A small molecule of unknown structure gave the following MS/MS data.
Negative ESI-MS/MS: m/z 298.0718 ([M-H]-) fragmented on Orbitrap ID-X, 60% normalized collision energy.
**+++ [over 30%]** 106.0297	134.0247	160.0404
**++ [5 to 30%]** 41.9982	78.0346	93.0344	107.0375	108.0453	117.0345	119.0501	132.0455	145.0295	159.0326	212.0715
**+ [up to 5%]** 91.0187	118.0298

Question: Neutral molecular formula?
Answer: C16H13NO5
Question: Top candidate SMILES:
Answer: O=C(C=Cc1ccc(O)cc1)Nc1ccc(O)cc1C(=O)O
Question: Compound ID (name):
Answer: Avenanthramide A
Question: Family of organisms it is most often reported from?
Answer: Poaceae
